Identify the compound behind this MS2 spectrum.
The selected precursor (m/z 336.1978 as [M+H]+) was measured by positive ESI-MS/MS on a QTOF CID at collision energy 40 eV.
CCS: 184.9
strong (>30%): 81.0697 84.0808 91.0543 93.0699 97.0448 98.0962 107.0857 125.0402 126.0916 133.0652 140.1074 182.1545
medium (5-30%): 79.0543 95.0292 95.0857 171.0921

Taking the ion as [M+H]+, the neutral mass is 336.1978 - 1.0073 = 335.1905 Da.
22 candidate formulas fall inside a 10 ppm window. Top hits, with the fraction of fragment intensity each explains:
C19H26FNO3 +2.5 ppm, 97%
C12H23F2N7O2 +7.1 ppm, 91%
C14H24F3N5O -8.3 ppm, 91%
C17H25F4NO +9.8 ppm, 91%
Selected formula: C19H26FNO3 (error +2.5 ppm, RDBE 7).
Subformula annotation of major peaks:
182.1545 C11H20NO+, loss of C8H7FO2
140.1074 C8H14NO+, loss of C11H13FO2
133.0652 C9H9O+, loss of C10H18FNO2
125.0402 C7H6FO+, loss of C12H21NO2
107.0857 C8H11+, loss of C11H16FNO3
97.0448 C6H6F+, loss of C13H21NO3
93.0699 C7H9+, loss of C12H18FNO3
91.0543 C7H7+, loss of C12H20FNO3
81.0697 C6H9+, loss of C13H18FNO3
Interpreted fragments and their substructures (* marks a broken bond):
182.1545 *N1CCCCC(C2CCOCC2)C1
140.1074 *CC(=O)N1CCCCC(*)C1
125.0402 *COc1cccc(F)c1
97.0448 *c1cccc(F)c1
Output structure O=C(COc1cccc(F)c1)N1CCCCC(C2CCOCC2)C1, formula C19H26FNO3.
